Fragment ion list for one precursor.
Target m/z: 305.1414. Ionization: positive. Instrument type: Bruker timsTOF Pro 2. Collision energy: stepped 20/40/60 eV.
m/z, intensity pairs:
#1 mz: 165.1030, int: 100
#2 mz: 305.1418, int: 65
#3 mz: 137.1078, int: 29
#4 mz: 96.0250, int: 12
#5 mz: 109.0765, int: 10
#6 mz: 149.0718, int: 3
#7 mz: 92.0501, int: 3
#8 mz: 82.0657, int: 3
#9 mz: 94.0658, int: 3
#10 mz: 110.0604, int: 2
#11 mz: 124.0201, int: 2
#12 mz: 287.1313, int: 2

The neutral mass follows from [M+H]+ as 305.1414 - 1.0073 = 304.1341 Da.
10 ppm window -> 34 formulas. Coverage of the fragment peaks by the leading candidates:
C15H17FN4O2 +1.9 ppm, 100%
C12H18F2N4O3 -1.9 ppm, 100%
C8H14F2N10O +6.9 ppm, 100%
Equal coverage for C15H17FN4O2 and C12H18F2N4O3 in the MS/MS; the formula we report is C15H17FN4O2 (+1.9 ppm, RDBE 9).
What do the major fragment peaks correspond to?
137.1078 C8H13N2+, loss of C7H5FN2O2
109.0765 C6H9N2+, loss of C9H9FN2O2
96.0250 C5H3FN+, loss of C10H15N3O2
Substructure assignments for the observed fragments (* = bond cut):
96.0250 *c1ccc(F)cn1
Verdict: CCc1n[nH]c(=O)c(CNC(=O)c2ccc(F)cn2)c1CC (formula C15H17FN4O2).
